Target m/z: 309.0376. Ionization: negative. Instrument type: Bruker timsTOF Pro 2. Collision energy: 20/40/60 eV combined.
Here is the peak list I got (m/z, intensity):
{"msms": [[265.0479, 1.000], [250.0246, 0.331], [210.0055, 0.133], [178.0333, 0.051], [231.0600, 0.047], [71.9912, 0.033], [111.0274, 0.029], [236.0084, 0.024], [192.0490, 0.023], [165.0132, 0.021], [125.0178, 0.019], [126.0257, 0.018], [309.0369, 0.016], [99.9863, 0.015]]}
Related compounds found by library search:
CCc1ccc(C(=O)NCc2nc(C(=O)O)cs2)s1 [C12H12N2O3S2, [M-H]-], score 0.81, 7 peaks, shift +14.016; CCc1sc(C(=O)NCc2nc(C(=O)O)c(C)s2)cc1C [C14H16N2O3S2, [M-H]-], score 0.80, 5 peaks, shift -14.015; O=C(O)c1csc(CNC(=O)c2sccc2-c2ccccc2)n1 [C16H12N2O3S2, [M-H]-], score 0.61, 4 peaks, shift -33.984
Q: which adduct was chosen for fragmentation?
[M-H]-
Candidate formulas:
C13H14N2O3S2 (+0.9 ppm), C11H15ClO8 (-2.2 ppm), C11H5F3N6O2 (+7.3 ppm); 84 CHNOPSFCl formulas within 10 ppm
Formula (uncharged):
C13H14N2O3S2
Fragmentation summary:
265.0479 C12H13N2OS2-; 250.0246 C11H10N2OS2-
Substructure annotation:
carboxylic acid; amide; thiophene; thiazole
Best-matching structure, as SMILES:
Cc1cc(C(=O)NCc2nc(C(=O)O)c(C)s2)sc1C
